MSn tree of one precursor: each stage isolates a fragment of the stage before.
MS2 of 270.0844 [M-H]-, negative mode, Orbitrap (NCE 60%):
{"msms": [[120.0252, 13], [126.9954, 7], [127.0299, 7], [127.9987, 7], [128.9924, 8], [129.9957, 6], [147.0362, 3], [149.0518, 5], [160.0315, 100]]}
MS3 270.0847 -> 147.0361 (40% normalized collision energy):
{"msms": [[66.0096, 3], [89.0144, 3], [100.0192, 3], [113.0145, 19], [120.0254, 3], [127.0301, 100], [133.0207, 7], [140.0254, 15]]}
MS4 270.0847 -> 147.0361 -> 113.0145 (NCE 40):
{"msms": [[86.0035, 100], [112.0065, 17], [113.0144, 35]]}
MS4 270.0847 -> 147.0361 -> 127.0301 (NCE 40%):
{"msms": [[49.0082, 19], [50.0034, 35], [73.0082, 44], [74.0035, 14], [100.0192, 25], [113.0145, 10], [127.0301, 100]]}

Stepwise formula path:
C15H10F2N3- -(C7H6FN)-> C8H4FN2- -(CH3F)-> C7HN2-
C15H10F2N3- -(C7H6FN)-> C8H4FN2- -(FH)-> C8H3N2-
{"formula": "C15H11F2N3", "smiles": "Fc1ccc(CNc2ncnc3ccc(F)cc23)cc1", "name": "Spautin-1"}
